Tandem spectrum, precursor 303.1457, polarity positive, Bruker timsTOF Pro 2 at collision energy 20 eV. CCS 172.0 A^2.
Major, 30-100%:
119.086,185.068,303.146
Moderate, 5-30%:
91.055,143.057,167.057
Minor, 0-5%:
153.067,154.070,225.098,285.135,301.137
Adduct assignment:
[M+H]+
Give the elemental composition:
C15H18N4O3
Major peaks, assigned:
285.135 C15H17N4O2+; 185.068 C6H9N4O3+; 167.057 C6H7N4O2+; 143.057 C4H7N4O2+; 119.086 C9H11+
Observed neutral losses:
H2O (water) to 285.135
Calc. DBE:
9
Translate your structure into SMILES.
CC(C)(CC(=O)Nc1ncn(CC(=O)O)n1)c1ccccc1
